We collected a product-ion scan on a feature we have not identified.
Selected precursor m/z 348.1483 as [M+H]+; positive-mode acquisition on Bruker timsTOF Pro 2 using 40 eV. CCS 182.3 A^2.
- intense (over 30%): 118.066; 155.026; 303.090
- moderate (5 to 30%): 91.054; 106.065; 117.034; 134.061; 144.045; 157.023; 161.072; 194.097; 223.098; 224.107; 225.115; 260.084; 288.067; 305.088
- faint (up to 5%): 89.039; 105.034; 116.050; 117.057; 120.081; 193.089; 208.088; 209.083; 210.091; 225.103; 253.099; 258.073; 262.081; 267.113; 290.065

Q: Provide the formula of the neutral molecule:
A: C18H22ClN3O2
Q: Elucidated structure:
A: COc1ccc(CNc2cc(C(N)=O)ccc2CN(C)C)cc1Cl
